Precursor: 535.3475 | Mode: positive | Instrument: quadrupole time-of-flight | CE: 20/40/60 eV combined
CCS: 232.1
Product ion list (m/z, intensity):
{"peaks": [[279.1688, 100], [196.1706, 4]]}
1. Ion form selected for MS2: [2M+Na]+
2. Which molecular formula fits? C13H24N2O3
3. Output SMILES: CC1(C)CCC(CC(=O)NCCOC(N)=O)CC1
